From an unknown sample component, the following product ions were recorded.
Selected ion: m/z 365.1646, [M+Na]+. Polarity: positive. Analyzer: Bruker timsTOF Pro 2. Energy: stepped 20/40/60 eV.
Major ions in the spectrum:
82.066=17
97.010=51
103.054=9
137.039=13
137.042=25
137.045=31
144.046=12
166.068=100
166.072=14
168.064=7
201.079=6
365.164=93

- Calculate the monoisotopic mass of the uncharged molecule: 342.1766
- What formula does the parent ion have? C20H26N2NaOS+
- Which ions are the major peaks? 166.068 C9H12NS+, 137.042 C8H9S+, 97.010 C5H5S+
- What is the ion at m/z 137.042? C8H9S+
- Mass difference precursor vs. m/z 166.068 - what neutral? C11H14NNaO
- Chemical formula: C20H26N2OS
- Index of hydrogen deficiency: 9
- Groups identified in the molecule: amide; tertiary amine; benzene ring; piperidine; thiophene
- Structural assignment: O=C(CCc1ccccc1)NC1CCN(CCc2cccs2)CC1
- Proper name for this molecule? 3-phenyl-N-{1-[2-(thiophen-2-yl)ethyl]piperidin-4-yl}propanamide
